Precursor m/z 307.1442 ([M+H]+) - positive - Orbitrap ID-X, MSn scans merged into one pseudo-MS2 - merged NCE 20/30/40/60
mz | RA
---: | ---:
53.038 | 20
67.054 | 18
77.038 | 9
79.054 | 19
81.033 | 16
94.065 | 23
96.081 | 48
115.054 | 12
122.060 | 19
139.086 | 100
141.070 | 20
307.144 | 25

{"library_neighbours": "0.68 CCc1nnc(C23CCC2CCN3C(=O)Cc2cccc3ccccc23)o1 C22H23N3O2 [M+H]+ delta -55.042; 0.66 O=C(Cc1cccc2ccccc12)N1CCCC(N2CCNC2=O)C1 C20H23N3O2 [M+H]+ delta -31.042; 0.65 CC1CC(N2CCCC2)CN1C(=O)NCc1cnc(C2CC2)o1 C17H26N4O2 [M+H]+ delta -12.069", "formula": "C19H18N2O2", "fragments": "141.070 C11H9+, 139.086 C7H11N2O+, 122.060 C7H8NO+, 96.081 C6H10N+, 94.065 C6H8N+, 77.038 C6H5+, 53.038 C4H5+", "smiles": "O=C(Cc1cccc2ccccc12)Nc1onc2c1CCCC2"}
